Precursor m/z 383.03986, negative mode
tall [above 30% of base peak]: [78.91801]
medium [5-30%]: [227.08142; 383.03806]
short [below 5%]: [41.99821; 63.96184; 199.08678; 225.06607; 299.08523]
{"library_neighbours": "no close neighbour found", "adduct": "[M-H]-", "formula": "C19H17BrN2O2", "smiles": "O=C(Nc1cc2c3c(c1)CCC(=O)N3CCC2)c1ccccc1Br", "instrument": "Orbitrap ID-X, MSn scans merged into one pseudo-MS2", "collision_energy": "stepped or merged NCE 20/30/40/60"}
